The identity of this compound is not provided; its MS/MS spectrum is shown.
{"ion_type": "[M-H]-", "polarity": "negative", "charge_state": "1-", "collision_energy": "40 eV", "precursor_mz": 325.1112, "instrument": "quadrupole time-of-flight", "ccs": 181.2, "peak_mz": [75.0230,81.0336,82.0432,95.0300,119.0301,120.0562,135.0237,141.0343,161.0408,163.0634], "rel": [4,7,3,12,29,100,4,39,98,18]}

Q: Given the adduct [M-H]-, what is the neutral mass? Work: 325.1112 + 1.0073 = 326.1185 Da.
Tolerance 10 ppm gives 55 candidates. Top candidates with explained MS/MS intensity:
C10H15FN10S -0.3 ppm, 100%
C8H17F2N8O2P +1.4 ppm, 100%
C17H15FN4O2 +1.8 ppm, 100%
C17H18N4OS -5.1 ppm, 100%
C10H12F2N10O +6.5 ppm, 100%
Spectrum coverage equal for C17H15FN4O2 and C10H15FN10S. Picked C17H15FN4O2, +1.8 ppm, RDBE 12.
Fragments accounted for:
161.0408 C10H6FO-, loss of C7H8N4O
141.0343 C10H5O-, loss of C7H9FN4O
120.0562 C6H6N3-, loss of C11H8FNO2
95.0300 C6H4F-, loss of C11H10N4O2
81.0336 C5H5O-, loss of C12H9FN4O
75.0230 C6H3-, loss of C11H11FN4O2
The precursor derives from 5-(2-fluorophenyl)-N-{5H,6H,7H,8H-[1,2,4]triazolo[1,5-a]pyridin-6-yl}furan-2-carboxamide (C17H15FN4O2), SMILES O=C(NC1CCc2ncnn2C1)c1ccc(-c2ccccc2F)o1.
